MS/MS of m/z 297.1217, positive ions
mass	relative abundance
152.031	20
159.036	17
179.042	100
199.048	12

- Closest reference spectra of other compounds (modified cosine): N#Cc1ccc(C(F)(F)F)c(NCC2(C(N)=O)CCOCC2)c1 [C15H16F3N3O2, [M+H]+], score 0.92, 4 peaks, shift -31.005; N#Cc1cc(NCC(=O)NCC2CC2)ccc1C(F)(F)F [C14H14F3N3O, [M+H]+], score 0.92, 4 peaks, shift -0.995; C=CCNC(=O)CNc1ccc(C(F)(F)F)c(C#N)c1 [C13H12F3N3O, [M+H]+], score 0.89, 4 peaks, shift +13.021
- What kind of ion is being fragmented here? [M+H]+
- Formulas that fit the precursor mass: C15H15F3N2O (+2.6 ppm), C9H20N4O5S (-3.4 ppm), C9H17FN4O6 (+4.1 ppm); 35 CHNOPSFCl formulas within 10 ppm
- MolecularFormula: C15H15F3N2O
- Assign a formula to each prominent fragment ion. 199.048 C9H6F3N2+; 159.036 C9H4FN2+; 152.031 C8H4F2N+
- Output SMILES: N#Cc1ccc(C(F)(F)F)c(N2CCC3(CCOC3)C2)c1
- Instrument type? Bruker timsTOF Pro 2
- CE: 40 eV
- CCS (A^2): 164.0
